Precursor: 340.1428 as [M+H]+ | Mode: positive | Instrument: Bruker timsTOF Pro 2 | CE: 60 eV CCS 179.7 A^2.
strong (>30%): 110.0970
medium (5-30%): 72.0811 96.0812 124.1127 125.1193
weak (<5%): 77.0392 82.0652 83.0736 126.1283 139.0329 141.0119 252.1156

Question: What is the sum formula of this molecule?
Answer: C16H22ClN3O3
Question: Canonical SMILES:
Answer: CC(C(=O)NC(N)=O)N1CCCC(COc2ccccc2Cl)C1
Question: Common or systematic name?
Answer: (2-{3-[(2-chlorophenoxy)methyl]piperidin-1-yl}propanoyl)urea
